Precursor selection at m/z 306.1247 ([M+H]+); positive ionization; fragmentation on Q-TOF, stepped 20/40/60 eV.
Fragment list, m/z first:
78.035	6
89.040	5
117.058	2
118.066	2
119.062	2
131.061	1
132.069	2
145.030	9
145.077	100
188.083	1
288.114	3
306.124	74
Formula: C18H15N3O2
Groups: amide; benzene ring; pyridine; furan; imidazole
Smiles: O=C(NCCc1cn2ccccc2n1)c1cc2ccccc2o1
